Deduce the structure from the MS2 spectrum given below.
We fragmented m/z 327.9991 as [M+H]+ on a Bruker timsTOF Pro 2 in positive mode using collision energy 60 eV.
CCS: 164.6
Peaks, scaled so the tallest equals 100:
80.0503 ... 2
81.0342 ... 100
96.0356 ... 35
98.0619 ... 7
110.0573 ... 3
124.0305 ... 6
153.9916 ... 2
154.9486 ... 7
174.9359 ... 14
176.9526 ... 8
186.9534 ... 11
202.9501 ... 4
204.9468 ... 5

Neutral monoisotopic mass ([M+H]+): 327.9991 - 1.0073 = 326.9918 Da
The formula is C13H11BrFNO3 (+3.6 ppm, RDBE 8).
Sub-formulas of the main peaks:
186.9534 C7H5BrF+, loss of C6H7NO3
154.9486 C6H4Br+, loss of C7H8FNO3
96.0356 C6H5F+, loss of C7H7BrNO3
Substructures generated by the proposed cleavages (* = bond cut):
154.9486 *c1ccc(Br)cc1*
96.0356 *c1ccc(*)c(F)c1
Everything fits O=C(COc1ccc(Br)cc1F)NCc1ccco1, a C13H11BrFNO3 molecule.
